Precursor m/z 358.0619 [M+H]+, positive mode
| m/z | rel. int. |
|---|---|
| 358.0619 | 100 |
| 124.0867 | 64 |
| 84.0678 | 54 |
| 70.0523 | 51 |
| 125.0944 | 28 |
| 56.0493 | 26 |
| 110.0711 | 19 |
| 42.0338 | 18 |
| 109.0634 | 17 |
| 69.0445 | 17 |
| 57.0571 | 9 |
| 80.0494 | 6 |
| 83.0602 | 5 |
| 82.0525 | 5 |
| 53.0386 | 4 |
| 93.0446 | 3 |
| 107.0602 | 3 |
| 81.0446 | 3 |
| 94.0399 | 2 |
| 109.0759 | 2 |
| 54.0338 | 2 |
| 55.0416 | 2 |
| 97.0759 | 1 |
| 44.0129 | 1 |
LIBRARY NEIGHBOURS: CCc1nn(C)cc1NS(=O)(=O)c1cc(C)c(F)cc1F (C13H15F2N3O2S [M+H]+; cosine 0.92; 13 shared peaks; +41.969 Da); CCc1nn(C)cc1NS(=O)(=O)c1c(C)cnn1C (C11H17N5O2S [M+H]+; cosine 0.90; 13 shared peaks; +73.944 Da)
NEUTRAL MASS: 357.0550
CANDIDATE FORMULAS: C16H7N9S (+0.3 ppm), C14H16ClN3O4S (-1.1 ppm), C14H19Cl2F2NOS (+3.9 ppm); 68 CHNOPSFCl formulas within 5 ppm
FORMULA: C14H16ClN3O4S
FRAGMENTS: 125.0944 C6H11N3+, 124.0867 C6H10N3+, 110.0711 C5H8N3+, 109.0634 C5H7N3+, 80.0494 C5H6N+
SMILES: CCc1nn(C)cc1NS(=O)(=O)c1cc2c(cc1Cl)OCCO2
INSTRUMENT: Orbitrap ID-X, MSn scans merged into one pseudo-MS2
COLLISION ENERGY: merged NCE 20/40/45/60
